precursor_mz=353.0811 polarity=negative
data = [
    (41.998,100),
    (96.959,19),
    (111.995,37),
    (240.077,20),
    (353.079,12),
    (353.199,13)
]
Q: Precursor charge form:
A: [M-H]-
Q: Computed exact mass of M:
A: 354.0884
Q: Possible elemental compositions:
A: C18H15ClN4O2 (+0.1 ppm), C12H22ClF3O4S (+1.2 ppm), C24H15FS (+1.5 ppm), C10H12FN10O2P (+4.9 ppm); 62 CHNOPSFCl formulas within 5 ppm
Q: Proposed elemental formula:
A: C18H15ClN4O2
Q: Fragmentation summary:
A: 240.077 C13H10N3O2-; 41.998 CNO-
Q: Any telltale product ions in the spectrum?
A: 41.998 = cyanate
Q: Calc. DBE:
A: 13
Q: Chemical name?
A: N-(2-{[(2-chloro-3-pyridinyl)carbonyl]amino}ethyl)-2-quinolinecarboxamide
Q: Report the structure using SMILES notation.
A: O=C(NCCNC(=O)c1cccnc1Cl)c1ccc2ccccc2n1
Q: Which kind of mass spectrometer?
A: Orbitrap ID-X
Q: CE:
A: NCE 20/30/60 merged
